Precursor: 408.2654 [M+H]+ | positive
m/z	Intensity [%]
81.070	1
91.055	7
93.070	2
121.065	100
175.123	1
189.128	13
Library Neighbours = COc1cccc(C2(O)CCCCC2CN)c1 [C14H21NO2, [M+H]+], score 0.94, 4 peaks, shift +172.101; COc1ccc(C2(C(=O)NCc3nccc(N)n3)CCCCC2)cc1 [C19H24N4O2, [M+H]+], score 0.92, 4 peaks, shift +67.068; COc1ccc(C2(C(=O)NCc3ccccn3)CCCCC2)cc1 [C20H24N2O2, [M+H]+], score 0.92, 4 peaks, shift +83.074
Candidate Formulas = C16H35FN7O2P (+1.8 ppm), C25H33N3O2 (+2.1 ppm), C30H33N (-7.8 ppm), C17H34FN5O5 (+9.1 ppm); 37 CHNOPSFCl formulas within 10 ppm
Formula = C25H33N3O2
Smiles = COc1ccccc1C1(C(=O)NC2CCN(Cc3ccncc3)CC2)CCCCC1
Instrument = Bruker timsTOF Pro 2
Collision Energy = 40 eV
Ccs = 197.7
